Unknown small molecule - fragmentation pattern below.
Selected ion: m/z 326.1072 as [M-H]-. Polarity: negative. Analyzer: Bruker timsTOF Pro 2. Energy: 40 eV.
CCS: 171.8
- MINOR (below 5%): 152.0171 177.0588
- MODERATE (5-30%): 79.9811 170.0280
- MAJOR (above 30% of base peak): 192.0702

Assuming [M-H]-, what neutral mass results? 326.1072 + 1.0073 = 327.1145 Da.
My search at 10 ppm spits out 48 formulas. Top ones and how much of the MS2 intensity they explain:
C14H19FN3O3P -1.0 ppm, 100%
C15H21NO5S +1.3 ppm, 100%
C16H23ClNO2P -3.1 ppm, 100%
C13H18FN5O2S -6.3 ppm, 100%
C14H22N3O2PS -7.8 ppm, 100%
Result: C15H21NO5S (+1.3 ppm, RDBE 6). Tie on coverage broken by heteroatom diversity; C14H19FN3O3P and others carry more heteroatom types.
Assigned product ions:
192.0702 C7H14NO3S-, loss of C8H6O2
170.0280 C7H8NO2S-, loss of C8H12O3
79.9811 H2NO2S-, loss of C15H18O3
Hence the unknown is O=C(O)c1cccc(CNS(=O)(=O)CCC2CCOCC2)c1, corresponding to C15H21NO5S.
